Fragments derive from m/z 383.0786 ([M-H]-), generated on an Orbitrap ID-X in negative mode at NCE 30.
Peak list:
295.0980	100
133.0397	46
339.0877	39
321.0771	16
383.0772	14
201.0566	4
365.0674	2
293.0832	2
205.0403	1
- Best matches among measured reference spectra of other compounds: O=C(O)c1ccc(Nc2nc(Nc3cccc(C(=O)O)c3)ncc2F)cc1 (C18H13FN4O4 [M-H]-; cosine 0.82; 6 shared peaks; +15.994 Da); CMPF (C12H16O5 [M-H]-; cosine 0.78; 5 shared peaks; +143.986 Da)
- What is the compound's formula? C18H13FN4O5
- Formula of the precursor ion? C18H12FN4O5-
- Title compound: 5-((4-(4-Carboxyanilino)-5-fluoropyrimidin-2-yl)amino)-2-hydroxybenzoic acid
- Assigned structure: O=C(O)c1ccc(Nc2nc(Nc3ccc(O)c(C(=O)O)c3)ncc2F)cc1
